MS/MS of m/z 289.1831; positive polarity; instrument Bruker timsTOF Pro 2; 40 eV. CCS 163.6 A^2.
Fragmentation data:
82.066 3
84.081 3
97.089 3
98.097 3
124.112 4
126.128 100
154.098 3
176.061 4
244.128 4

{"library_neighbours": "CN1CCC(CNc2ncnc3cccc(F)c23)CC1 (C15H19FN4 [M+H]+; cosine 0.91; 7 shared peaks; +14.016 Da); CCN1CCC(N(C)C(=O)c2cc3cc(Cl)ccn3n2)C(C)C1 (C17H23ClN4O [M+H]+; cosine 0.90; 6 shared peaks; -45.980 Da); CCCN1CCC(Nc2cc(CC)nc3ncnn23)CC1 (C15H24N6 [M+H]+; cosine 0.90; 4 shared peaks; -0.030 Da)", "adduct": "[M+H]+", "candidate_formulas": "C16H21FN4 (+2.8 ppm), C10H23F3N4O2 (-5.2 ppm), C11H24N6OS (+9.0 ppm); 8 CHNOPSFCl formulas within 10 ppm", "formula": "C16H21FN4", "neutral_losses": "C2H7N (dimethylamine or ethylamine) to 244.128", "smiles": "CCN1CCC(CNc2ncnc3cccc(F)c23)CC1"}
